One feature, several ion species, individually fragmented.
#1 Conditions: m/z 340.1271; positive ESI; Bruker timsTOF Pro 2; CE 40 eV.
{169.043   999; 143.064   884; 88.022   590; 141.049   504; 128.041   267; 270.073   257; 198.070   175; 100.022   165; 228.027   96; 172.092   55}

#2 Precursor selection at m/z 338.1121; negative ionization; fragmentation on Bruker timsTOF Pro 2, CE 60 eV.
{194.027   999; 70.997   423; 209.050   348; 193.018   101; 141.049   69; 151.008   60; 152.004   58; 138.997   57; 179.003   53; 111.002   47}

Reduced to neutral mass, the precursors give 339.1198 from 340.1271 as [M+H]+; 339.1194 from 338.1121 as [M-H]-.
formula	C14H21N5OS2
fragments	from the [M+H]+ precursor, 198.070 C8H12N3OS+, 169.043 C7H9N2OS+, 143.064 C6H11N2S+, 141.049 C6H9N2S+, 128.041 C5H8N2S+
smiles	CCC(CC)c1nnc(NC(=O)c2sc(N(C)C)nc2C)s1
